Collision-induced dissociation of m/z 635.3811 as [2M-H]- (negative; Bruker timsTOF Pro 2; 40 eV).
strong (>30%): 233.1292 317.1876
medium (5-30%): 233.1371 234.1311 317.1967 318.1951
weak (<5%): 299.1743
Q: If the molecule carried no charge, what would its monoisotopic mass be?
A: 318.1943
Q: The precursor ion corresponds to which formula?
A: C36H51N4O6-
Q: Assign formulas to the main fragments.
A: 317.1876 C18H25N2O3-; 233.1292 C13H17N2O2-
Q: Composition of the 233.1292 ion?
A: C13H17N2O2-
Q: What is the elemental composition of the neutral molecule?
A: C18H26N2O3
Q: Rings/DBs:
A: 7
Q: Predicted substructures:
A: amide, phenol, alcohol, tertiary amine, benzene ring, piperazine
Q: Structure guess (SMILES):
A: CC(O)(CC(=O)N1CCN(Cc2ccc(O)cc2)CC1)C1CC1
